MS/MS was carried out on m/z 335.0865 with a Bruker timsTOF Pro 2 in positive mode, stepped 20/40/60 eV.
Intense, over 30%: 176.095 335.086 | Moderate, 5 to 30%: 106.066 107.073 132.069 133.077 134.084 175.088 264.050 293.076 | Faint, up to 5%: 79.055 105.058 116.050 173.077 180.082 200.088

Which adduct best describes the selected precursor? [M+H]+. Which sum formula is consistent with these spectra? C16H15FN2O3S. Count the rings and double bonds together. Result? 10. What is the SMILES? CC(=O)N1Cc2ccc(NS(=O)(=O)c3ccccc3F)cc2C1.
